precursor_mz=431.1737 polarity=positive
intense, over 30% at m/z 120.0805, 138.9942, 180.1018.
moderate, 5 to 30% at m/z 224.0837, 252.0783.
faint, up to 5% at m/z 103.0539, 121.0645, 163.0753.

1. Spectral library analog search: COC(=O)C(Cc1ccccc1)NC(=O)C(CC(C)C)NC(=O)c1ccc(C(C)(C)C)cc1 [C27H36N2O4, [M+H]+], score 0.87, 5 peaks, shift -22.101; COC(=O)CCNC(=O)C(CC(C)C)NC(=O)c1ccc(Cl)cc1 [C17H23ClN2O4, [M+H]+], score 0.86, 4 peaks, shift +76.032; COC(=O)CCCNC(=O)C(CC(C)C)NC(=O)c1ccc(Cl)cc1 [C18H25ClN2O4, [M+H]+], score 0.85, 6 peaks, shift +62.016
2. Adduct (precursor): [M+H]+
3. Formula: C23H27ClN2O4
4. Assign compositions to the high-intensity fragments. 252.0783 C13H15ClNO2+, 224.0837 C12H15ClNO+, 180.1018 C10H14NO2+, 138.9942 C7H4ClO+, 120.0805 C8H10N+
5. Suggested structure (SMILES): c1ccccc1CC(NC(=O)C(CC(C)C)NC(=O)c1ccc(Cl)cc1)C(=O)OC
6. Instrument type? Orbitrap ID-X
7. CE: merged NCE 15/20/60
